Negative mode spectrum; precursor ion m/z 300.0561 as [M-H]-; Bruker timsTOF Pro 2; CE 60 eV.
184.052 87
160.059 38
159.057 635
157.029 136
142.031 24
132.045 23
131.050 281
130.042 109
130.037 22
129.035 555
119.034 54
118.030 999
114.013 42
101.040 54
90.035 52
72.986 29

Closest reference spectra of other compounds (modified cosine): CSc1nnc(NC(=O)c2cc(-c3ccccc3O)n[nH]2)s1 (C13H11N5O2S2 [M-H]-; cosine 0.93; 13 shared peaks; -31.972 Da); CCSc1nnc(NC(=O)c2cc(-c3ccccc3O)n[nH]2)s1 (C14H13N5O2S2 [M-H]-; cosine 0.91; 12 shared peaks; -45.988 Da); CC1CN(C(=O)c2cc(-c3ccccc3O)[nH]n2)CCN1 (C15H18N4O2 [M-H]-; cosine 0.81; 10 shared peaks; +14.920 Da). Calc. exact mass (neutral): 301.0633. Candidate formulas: C13H11N5O2S (+0.1 ppm), C10H17F2NO3S2 (+5.3 ppm), C9H19NO6S2 (-6.7 ppm), C10H10ClF2N7 (-6.8 ppm); 48 CHNOPSFCl formulas within 10 ppm. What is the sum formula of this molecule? C13H11N5O2S. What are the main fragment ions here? 184.052 C10H6N3O-; 159.057 C9H7N2O-; 114.013 C3H4N3S-. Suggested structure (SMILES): Cc1nnc(NC(=O)c2cc(-c3ccccc3O)n[nH]2)s1.
